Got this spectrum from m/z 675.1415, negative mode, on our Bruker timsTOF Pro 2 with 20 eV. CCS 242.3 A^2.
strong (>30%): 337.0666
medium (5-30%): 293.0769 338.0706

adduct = [2M-H]-
neutral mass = 338.0737
formula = C15H15FN2O4S
